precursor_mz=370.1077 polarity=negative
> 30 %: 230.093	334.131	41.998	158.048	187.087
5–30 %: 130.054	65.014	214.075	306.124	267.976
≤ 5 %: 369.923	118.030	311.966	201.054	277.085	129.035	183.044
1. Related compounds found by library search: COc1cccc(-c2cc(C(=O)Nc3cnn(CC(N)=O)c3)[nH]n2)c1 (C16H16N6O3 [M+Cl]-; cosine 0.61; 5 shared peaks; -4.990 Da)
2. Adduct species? [M+Cl]-
3. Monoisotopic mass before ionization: 335.1382
4. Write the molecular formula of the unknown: C18H17N5O2
5. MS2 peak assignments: 334.131 C18H16N5O2-, 230.093 C12H12N3O2-, 187.087 C11H11N2O-, 130.054 C8H6N2-, 65.014 C3HN2-, 41.998 CNO-
6. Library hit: 3-(3-ethoxyphenyl)-N'-(3-pyridinylmethylene)-1H-pyrazole-5-carbohydrazide
7. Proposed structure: c1ccncc1C=NNC(=O)c1cc(-c2cccc(OCC)c2)n[nH]1
8. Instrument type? Orbitrap ID-X, MSn scans merged into one pseudo-MS2
9. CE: merged NCE 15/20/40/60
